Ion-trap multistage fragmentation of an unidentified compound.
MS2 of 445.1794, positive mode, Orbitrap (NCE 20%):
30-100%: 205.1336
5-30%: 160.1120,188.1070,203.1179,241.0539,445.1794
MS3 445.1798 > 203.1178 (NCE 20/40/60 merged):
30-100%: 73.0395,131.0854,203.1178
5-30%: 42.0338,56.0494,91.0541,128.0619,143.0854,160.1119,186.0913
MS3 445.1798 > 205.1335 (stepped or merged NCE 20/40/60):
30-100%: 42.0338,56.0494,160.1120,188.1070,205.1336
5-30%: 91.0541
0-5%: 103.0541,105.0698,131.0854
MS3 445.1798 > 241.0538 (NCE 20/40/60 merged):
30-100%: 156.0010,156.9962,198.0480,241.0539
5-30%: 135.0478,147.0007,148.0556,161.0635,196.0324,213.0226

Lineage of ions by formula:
C23H27ClFN4O2+ -(C11H12ClFN2O)-> C12H15N2O+
C23H27ClFN4O2+ -(C11H10ClFN2O)-> C12H17N2O+
C23H27ClFN4O2+ -(C12H16N2O)-> C11H11ClFN2O+
1. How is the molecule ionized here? [M+H]+
2. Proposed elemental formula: C23H26ClFN4O2
3. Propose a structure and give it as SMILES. O=C(N)C1(c2ccccc2)CCN(C(=O)NC2CCN(c3ccc(Cl)c(F)c3)C2)CC1
